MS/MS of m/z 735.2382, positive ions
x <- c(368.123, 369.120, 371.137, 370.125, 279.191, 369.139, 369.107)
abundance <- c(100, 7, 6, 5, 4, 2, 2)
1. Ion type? [2M+H]+
2. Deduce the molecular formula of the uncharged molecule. C17H16F3N3O3
3. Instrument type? Bruker timsTOF Pro 2
4. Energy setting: 20 eV
